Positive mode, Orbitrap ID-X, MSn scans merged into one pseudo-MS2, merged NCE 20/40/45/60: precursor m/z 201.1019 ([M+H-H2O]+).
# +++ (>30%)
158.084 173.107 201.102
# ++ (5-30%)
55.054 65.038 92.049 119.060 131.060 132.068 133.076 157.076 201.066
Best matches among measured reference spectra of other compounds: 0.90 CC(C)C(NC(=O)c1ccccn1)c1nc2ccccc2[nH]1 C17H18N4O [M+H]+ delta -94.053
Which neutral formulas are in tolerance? C12H14N2O2 (-1.6 ppm), C7H15ClN6 (+2.4 ppm), C7H14F4N2O (+4.4 ppm)
Neutral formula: C12H14N2O2
Identify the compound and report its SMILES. CC(C)(Cc1nc2ccccc2[nH]1)C(=O)O
